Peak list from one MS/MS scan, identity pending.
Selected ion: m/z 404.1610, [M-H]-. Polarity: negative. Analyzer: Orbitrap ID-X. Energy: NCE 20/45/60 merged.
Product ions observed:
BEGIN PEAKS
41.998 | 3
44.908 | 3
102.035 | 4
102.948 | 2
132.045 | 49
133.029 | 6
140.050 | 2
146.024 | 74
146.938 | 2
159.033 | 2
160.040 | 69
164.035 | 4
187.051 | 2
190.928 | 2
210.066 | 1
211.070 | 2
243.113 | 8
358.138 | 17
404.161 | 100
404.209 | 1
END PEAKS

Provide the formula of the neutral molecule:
C23H23N3O4
Structure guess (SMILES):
CC(C)CN1C(=O)CCc2cc(NC(=O)CN3C(=O)c4ccccc4C3=O)ccc21
